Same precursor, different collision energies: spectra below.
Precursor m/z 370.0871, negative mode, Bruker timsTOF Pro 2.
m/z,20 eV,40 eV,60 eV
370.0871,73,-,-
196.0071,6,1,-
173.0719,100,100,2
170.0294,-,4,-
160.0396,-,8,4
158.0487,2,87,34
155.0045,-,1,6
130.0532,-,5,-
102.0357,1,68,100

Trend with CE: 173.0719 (C10H9N2O-) dominant early, 102.0357 (C7H4N-) dominant late.
1. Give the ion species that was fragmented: [M-H]-
2. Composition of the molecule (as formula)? C18H17N3O4S
3. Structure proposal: c1(=O)c2ccccc2c(CC(=O)Nc2ccc(S(C)(=O)=O)cc2)nn1C
